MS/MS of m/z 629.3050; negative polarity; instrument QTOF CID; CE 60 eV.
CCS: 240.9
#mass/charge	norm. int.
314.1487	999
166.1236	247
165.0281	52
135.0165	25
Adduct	[2M-H]-
Formula	C15H20F3N3O
Fragments	314.1487 C15H19F3N3O-, 166.1236 C10H16NO-
Groups	amide; imidazole; trifluoromethyl
Smiles	O=C(NCc1ncc(C(F)(F)F)[nH]1)C1CC1C1CCCCC1
